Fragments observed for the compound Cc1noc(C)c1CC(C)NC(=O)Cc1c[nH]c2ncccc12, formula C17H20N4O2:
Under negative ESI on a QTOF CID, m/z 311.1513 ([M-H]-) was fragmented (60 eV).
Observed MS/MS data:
#m/z,Height
92.050,50
110.062,40
117.046,718
129.046,999
131.061,317
142.041,98
157.077,94
158.073,204
Collision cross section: 175.0
